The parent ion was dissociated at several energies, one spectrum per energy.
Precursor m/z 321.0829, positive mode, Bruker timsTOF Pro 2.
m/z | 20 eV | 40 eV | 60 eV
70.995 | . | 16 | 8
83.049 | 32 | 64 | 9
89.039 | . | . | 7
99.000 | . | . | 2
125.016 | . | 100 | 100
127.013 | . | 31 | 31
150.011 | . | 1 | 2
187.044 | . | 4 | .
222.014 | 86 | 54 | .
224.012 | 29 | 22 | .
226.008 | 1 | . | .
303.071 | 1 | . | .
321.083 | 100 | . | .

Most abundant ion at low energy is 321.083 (C16H18ClN2OS+); at high energy it is 125.016 (C7H6Cl+).
Adduct	[M+H]+
Fragments	222.014 C11H9ClNS+, 125.016 C7H6Cl+, 83.049 C5H7O+
Formula	C16H17ClN2OS
Smiles	CC1(C(=O)NCc2csc(Cc3ccc(Cl)cc3)n2)CC1
